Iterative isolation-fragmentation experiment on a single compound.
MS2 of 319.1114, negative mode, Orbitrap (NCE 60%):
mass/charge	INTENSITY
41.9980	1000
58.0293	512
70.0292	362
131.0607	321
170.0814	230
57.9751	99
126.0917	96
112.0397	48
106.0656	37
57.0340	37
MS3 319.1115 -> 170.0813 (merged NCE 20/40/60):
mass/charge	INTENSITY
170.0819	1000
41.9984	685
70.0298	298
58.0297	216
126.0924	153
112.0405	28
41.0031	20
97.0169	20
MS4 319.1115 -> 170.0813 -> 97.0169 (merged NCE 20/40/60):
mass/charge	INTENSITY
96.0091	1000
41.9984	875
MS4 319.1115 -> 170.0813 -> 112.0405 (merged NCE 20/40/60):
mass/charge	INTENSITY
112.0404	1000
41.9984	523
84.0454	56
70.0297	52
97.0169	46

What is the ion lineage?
C16H19N2O3S- -(C8H7NS)-> C8H12NO3- -(C4H9O)-> C4H3NO2-
C16H19N2O3S- -(C8H7NS)-> C8H12NO3- -(C3H6O)-> C5H6NO2-
Q: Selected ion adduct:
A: [M-H]-
Q: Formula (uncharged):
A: C16H20N2O3S
Q: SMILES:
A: Cc1cccc(NC(=S)NC(=O)CC2CC(C)(C)OC2=O)c1
